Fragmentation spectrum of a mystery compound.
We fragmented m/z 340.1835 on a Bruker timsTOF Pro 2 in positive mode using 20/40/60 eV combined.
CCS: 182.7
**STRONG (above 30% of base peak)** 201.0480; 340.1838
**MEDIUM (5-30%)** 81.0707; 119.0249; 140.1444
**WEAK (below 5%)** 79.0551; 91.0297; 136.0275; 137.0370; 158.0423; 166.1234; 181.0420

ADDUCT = [M+H]+
FRAGMENTS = 201.0480 C8H7F2N2O2+; 181.0420 C8H6FN2O2+; 158.0423 C7H6F2NO+; 140.1444 C9H18N+; 81.0707 C6H9+
FORMULA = C17H23F2N3O2
SMILES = CC1CCN(C(=O)Nc2cccc(OCC(F)F)n2)CC12CCC2
